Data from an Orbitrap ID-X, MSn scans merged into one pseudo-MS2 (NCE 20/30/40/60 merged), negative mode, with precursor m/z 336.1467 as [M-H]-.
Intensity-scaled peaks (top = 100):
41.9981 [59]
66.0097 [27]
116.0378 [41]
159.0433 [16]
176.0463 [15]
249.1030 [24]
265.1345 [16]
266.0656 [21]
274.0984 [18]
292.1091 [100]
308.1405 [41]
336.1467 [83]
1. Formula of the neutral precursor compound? C18H19N5O2
2. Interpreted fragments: 292.1091 C17H14N3O2-, 274.0984 C17H12N3O-, 41.9981 CNO-
3. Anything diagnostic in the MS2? 41.9981 = cyanate
4. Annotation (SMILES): CC(C)(C)c1ccc(Oc2nnnn2-c2ccc(C(N)=O)cc2)cc1
